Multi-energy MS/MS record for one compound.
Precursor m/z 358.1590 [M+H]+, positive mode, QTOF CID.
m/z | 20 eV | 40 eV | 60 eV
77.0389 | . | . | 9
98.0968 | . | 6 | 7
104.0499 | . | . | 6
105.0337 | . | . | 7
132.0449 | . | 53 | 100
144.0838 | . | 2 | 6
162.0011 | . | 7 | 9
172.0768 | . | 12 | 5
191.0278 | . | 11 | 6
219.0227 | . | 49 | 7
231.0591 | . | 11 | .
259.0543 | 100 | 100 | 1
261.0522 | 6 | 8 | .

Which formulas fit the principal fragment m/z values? 259.0543 C13H11N2O2S+, 231.0591 C12H11N2OS+, 191.0278 C9H7N2OS+
Give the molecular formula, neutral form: C19H23N3O2S
SMILES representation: C=CCn1c(SCC(=O)N2CCCC(C)C2)nc2ccccc2c1=O
Chemical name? 2-{[2-(3-methylpiperidin-1-yl)-2-oxoethyl]sulfanyl}-3-(prop-2-en-1-yl)-3,4-dihydroquinazolin-4-one
